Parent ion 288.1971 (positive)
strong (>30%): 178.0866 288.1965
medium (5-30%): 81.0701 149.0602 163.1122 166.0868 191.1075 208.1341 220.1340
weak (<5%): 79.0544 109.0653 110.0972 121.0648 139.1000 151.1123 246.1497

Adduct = [M+H-H2O]+
Neutral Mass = 305.1991
Formula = C18H27NO3
Smiles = O=C(COc1cc(C(C)C)ccc1C)NCCC1(CO)CC1
Instrument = Bruker timsTOF Pro 2
Collision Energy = 20 eV
Ccs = 181.4
